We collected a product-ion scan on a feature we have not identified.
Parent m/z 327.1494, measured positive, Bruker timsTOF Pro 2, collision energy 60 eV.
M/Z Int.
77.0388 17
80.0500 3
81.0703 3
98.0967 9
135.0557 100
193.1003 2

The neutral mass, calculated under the [M+H]+ assumption, is 327.1494 - 1.0073 = 326.1421 Da.
Searched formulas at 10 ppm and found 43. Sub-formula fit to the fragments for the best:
C14H20ClFN6 -0.2 ppm, 100%
C22H18N2O +0.6 ppm, 100%
C12H16F2N8O +1.9 ppm, 100%
C14H22N4O3S +2.6 ppm, 100%
C15H15FN8 +5.4 ppm, 100%
Both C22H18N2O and C14H22N4O3S rationalize the MS/MS pattern to the same extent, and the correct formula is C14H22N4O3S (+2.6 ppm, RDBE 6).
Product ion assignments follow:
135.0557 C7H7N2O+, loss of C7H16N2O2S
98.0967 C6H12N+, loss of C8H11N3O3S
80.0500 C5H6N+, loss of C9H17N3O3S
77.0388 C6H5+, loss of C8H18N4O3S
Correct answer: CS(=O)(=O)NCC1CCCCN1C(=O)c1n[nH]c2c1CCC2 with formula C14H22N4O3S
